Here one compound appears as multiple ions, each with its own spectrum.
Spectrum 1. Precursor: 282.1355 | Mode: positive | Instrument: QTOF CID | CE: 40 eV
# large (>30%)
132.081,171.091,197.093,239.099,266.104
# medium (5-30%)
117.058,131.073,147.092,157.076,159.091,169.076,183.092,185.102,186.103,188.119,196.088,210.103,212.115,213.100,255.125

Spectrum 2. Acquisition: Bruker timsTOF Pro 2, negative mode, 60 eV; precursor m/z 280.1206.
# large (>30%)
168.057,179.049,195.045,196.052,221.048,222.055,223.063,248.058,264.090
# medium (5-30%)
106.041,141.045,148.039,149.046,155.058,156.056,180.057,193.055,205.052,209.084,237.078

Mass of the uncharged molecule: 281.1282 from 282.1355 as [M+H]+; 281.1279 from 280.1206 as [M-H]-.
Q: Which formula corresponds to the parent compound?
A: C15H15N5O
Q: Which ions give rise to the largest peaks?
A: from the [M+H]+ precursor, 266.104 C14H12N5O+; 147.092 C9H11N2+; 132.081 C9H10N+; 131.073 C9H9N+; 117.058 C8H7N+
Q: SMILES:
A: Cc1noc2ncnc(Nc3ccc4c(c3)N(C)CC4)c12
